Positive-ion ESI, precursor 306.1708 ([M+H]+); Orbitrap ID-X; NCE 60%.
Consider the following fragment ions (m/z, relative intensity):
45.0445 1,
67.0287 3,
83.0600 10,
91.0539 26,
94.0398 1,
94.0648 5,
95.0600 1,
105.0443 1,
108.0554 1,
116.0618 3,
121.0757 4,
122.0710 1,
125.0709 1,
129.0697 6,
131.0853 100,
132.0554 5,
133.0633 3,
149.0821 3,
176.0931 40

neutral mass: 305.1640
precursor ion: C18H20N5+
fragments: 176.0931 C8H10N5+; 131.0853 C10H11+; 91.0539 C7H7+
diagnostic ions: 91.0539 = benzyl/tropylium
formula: C18H19N5
rdbe: 12
groups: aniline nitrogen, benzene ring, pyrazole, pyrimidine
smiles: Cc1cnn(-c2cc(NC3CCCc4ccccc43)ncn2)c1
